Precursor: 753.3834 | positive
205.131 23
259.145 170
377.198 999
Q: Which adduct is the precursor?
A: [2M+H]+
Q: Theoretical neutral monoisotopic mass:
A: 376.1899
Q: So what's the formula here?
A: C22H24N4O2
Q: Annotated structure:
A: CCN(C(=O)CCn1cnc2ccccc21)C1CCN(c2ccccc2)C1=O
Q: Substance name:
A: 3-(1H-1,3-benzodiazol-1-yl)-N-ethyl-N-(2-oxo-1-phenylpyrrolidin-3-yl)propanamide
Q: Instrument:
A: Bruker timsTOF Pro 2
Q: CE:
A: stepped 20/40/60 eV
Q: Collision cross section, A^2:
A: 261.9
